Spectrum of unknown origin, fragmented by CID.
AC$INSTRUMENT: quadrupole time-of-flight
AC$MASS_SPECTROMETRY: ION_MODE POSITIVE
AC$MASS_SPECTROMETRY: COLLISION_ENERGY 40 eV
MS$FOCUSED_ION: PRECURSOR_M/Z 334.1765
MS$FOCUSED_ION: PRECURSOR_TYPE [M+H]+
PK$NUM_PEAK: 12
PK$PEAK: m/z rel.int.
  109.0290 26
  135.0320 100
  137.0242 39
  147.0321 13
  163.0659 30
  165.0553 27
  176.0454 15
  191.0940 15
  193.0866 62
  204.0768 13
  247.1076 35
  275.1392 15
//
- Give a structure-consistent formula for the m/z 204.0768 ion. C10H10N3O2+
- What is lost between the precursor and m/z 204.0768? C7H14O2
- what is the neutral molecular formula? C17H23N3O4
- Structure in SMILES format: C(C)Oc1ccc(-c2nonc2NC(=O)CC(C)C)cc1OCC
